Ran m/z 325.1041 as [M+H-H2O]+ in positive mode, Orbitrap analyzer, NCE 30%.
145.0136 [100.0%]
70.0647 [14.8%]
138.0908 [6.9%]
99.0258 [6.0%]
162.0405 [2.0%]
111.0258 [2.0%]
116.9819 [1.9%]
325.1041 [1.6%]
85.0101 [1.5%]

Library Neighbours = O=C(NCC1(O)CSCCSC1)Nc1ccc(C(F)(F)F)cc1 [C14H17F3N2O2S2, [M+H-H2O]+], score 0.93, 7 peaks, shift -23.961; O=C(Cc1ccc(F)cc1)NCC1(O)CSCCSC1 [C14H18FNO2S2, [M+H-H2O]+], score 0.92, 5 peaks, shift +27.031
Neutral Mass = 342.1072
Formula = C15H22N2O3S2
Fragments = 145.0136 C6H9S2+, 138.0908 C8H12NO+, 99.0258 C5H7S+, 70.0647 C4H8N+
Smiles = CCOc1ccccc1NC(=O)NCC1(O)CSCCSC1
